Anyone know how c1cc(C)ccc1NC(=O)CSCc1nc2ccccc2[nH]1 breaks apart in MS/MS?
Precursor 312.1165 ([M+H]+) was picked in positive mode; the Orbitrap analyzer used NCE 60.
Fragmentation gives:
Tall:
163.032 [C8H7N2S+]
Medium:
119.060 [C7H7N2+], 131.060 [C8H7N2+], 132.068 [C8H8N2+]
Short:
108.080 [C7H10N+]
